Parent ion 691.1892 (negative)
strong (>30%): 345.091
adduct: [2M-H]-
formula: C17H18N2O4S
precursor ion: C34H35N4O8S2-
instrument: Bruker timsTOF Pro 2
collision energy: 40 eV
ccs: 248.8
